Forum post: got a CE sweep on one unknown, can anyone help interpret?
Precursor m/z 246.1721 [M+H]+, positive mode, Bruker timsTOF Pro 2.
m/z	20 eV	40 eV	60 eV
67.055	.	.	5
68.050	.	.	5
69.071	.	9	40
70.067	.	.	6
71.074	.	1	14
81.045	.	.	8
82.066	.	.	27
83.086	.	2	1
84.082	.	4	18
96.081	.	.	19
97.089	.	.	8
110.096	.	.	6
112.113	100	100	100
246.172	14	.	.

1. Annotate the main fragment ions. 112.113 C7H14N+; 96.081 C6H10N+; 84.082 C5H10N+; 82.066 C5H8N+; 71.074 C4H9N+; 69.071 C5H9+
2. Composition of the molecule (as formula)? C13H19N5
3. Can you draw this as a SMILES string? c1(N(C)C2CCN(C)C(C)C2)nccc(C#N)n1
4. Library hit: 2-[(1,2-dimethylpiperidin-4-yl)(methyl)amino]pyrimidine-4-carbonitrile
